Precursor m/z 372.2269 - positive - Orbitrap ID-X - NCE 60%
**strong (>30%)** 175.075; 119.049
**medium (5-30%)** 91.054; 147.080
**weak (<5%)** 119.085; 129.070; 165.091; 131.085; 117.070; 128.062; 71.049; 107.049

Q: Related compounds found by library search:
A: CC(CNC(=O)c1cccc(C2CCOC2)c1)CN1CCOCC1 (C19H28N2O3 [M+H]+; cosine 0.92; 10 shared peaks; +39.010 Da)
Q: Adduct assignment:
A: [M+H]+
Q: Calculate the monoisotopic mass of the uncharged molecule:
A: 371.2209
Q: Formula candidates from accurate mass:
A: C21H32ClF2N (+1.3 ppm), C19H31F2N3S (-2.8 ppm), C21H29N3O3 (-3.4 ppm), C12H31FN7O3P (-3.7 ppm), C17H25N9O (+3.8 ppm); 19 CHNOPSFCl formulas within 5 ppm
Q: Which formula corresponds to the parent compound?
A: C21H29N3O3
Q: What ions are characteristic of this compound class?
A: 91.054 = benzyl/tropylium
Q: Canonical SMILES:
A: O=C1N(CC)CCN1C1CCN(C(=O)c2cccc(C3CCOC3)c2)CC1
Q: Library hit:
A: 1-ethyl-3-{1-[3-(oxolan-3-yl)benzoyl]piperidin-4-yl}imidazolidin-2-one
